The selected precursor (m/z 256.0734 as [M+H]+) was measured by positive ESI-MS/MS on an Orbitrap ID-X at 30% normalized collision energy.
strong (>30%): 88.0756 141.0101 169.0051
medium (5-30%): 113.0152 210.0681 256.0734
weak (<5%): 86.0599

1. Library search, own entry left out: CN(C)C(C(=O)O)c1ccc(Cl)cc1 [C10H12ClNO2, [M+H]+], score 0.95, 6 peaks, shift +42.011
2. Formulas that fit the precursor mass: C12H14ClNO3 (-0.4 ppm), C10H16ClF2NS (+0.5 ppm), C11H6FN7 (-2.9 ppm), C8H15FNO5P (-4.2 ppm); 12 CHNOPSFCl formulas within 5 ppm
3. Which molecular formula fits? C12H14ClNO3
4. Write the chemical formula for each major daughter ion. 210.0681 C11H13ClNO+, 169.0051 C8H6ClO2+, 141.0101 C7H6ClO+, 113.0152 C6H6Cl+, 88.0756 C4H10NO+, 86.0599 C4H8NO+
5. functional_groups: carboxylic acid, tertiary amine, benzene ring, morpholine, aryl chloride
6. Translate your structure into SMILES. O=C(O)C(c1ccc(Cl)cc1)N1CCOCC1
